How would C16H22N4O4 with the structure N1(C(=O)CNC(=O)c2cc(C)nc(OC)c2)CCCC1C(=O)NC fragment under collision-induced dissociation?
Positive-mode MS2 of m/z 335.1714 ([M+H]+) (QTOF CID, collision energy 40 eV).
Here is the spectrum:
strong (>30%): 179.082
medium (5-30%): 123.068 70.066 150.055
weak (<5%): 129.103
Ion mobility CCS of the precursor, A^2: 185.7
